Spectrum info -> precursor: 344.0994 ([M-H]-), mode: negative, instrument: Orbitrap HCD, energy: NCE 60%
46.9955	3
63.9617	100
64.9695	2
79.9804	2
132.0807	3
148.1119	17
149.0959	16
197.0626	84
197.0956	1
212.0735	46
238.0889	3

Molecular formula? C15H23NO4S2
Give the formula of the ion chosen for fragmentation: C15H22NO4S2-
Candidate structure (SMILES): CSCCC(NS(=O)(=O)c1ccc(C(C)(C)C)cc1)C(=O)O
